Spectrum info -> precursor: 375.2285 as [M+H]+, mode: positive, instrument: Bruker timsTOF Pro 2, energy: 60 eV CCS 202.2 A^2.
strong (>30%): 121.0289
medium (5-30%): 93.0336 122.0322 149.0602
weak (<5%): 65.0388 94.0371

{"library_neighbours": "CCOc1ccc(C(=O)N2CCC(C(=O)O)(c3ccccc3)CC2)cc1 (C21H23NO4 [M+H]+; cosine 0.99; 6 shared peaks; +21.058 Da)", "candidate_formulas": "C21H30N2O4 (+1.8 ppm), C20H35ClO4 (-3.1 ppm), C16H31ClN6O2 (+4.1 ppm), C19H29F3N2O2 (+8.3 ppm); 42 CHNOPSFCl formulas within 10 ppm", "formula": "C21H30N2O4", "fragments": "149.0602 C9H9O2+, 121.0289 C7H5O2+, 93.0336 C6H5O+", "smiles": "C1CC(NC(=O)C(C)OCC2CC2)CCN1C(=O)c1ccc(OCC)cc1"}
